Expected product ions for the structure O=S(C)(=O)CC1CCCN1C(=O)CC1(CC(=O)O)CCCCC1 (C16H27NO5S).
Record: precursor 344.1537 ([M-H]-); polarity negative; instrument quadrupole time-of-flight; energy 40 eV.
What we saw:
(63.9619;7)
(78.9851;87)
(137.0965;13)
(138.0921;22)
(139.0759;20)
(180.1030;100)
(211.1207;8)
(220.1710;15)
(246.1499;8)
(264.1623;5)
(344.1517;4)
